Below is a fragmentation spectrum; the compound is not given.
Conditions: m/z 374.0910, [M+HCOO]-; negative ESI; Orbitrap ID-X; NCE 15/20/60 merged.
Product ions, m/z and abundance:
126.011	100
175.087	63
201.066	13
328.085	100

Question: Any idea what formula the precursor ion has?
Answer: C18H17ClN3O4-
Question: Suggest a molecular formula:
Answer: C17H16ClN3O2
Question: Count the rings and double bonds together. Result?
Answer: 11
Question: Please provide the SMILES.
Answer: O=C(Nc1ccc(Cl)cc1)Nc1ccc(N2CCCC2=O)cc1
